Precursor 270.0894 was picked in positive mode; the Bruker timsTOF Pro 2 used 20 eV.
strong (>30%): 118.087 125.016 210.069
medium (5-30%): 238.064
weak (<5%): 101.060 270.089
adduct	[M+H]+
neutral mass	269.0819
precursor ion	C13H17ClNO3+
fragments	238.064 C12H13ClNO2+; 210.069 C11H13ClNO+; 125.016 C7H6Cl+; 118.087 C5H12NO2+
neutral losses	CH4O (methanol) to 238.064
diagnostic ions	125.016 = chlorobenzyl
formula	C13H16ClNO3
rdbe	6
groups	ester; amide; methoxy; benzene ring; aryl chloride
smiles	COC(=O)C(C)(C)NC(=O)Cc1ccc(Cl)cc1
name	methyl 2-[2-(4-chlorophenyl)acetamido]-2-methylpropanoate
